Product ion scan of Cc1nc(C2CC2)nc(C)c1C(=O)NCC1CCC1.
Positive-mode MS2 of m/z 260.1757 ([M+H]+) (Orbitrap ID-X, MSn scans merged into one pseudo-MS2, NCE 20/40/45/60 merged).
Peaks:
42.034; 80 <C2H4N+>
53.039; 142 <C4H5+>
66.034; 109 <C4H4N+>
67.018; 186 <C4H3O+>
68.049; 50 <C4H6N+>
79.054; 25
80.049; 120 <C5H6N+>
95.049; 30 <C6H7O+>
106.065; 21
108.044; 497
119.060; 21 <C7H7N2+>
139.087; 21
147.092; 131 <C9H11N2+>
175.087; 888 <C10H11N2O+>
260.176; 999 <C15H22N3O+>
